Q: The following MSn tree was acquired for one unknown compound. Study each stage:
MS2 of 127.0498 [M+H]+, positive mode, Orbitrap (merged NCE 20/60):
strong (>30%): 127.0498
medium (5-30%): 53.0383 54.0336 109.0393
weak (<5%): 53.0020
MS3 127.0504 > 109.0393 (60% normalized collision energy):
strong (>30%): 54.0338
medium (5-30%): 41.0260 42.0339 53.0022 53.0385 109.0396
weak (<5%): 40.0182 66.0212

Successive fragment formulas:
C5H7N2O2+ -(H2O)-> C5H5N2O+
FORMULA	C5H6N2O2
SMILES	Cc1cc(C(=O)O)n[nH]1
